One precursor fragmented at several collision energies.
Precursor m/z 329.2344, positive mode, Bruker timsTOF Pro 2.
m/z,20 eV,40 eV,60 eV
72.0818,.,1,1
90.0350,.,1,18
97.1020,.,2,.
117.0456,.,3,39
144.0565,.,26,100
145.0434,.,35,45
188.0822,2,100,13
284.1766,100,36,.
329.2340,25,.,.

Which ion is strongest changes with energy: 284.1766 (C17H22N3O+) at the low end, 144.0565 (C8H6N3+) at the high end.
Which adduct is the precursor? [M+H]+. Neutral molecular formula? C19H28N4O. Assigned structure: CN(C)CCN(CC1CCCCC1)C(=O)c1cccc2cn[nH]c12.
